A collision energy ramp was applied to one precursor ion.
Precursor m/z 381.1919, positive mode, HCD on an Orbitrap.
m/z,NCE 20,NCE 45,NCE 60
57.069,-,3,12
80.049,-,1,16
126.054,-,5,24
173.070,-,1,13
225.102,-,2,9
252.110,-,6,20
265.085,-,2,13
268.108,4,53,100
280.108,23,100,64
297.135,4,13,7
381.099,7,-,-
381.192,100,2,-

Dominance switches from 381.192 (C21H25N4O3+) to 268.108 (C15H14N3O2+) across the collision energy range.
{"adduct": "[M+H]+", "formula": "C21H24N4O3", "smiles": "n12[nH]c(-c3ccc(OC)cc3)cc1nc1c(c2=O)CN(C(=O)CC(C)C)CC1"}
